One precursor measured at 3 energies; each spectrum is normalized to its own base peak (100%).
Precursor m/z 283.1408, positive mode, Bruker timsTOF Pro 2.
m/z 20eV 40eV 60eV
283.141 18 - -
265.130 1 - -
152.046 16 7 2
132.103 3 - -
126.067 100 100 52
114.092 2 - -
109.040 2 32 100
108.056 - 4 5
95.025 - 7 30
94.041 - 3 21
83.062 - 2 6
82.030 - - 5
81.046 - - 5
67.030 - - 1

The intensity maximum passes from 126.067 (C5H8N3O+) at low energy to 109.040 (C5H5N2O+) at high energy.
Adduct	[M+H]+
Fragments	152.046 C6H6N3O2+; 126.067 C5H8N3O+; 109.040 C5H5N2O+; 95.025 C4H3N2O+; 94.041 C4H4N3+
Formula	C12H18N4O4
Smiles	C(=O)(NCC1(O)CCOCC1)Nc1ccnc(OC)n1
